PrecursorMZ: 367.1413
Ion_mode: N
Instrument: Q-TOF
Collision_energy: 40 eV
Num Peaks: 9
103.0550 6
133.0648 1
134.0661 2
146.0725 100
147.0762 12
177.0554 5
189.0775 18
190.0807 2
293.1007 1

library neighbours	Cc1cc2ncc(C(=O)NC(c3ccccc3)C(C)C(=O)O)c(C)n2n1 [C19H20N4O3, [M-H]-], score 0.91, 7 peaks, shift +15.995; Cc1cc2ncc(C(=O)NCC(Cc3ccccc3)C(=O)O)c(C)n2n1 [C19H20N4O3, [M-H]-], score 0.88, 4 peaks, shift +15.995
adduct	[M-H]-
neutral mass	368.1485
formula	C19H20N4O4
smiles	COc1cccc(C(CC(=O)O)NC(=O)c2cnc3cc(C)nn3c2C)c1
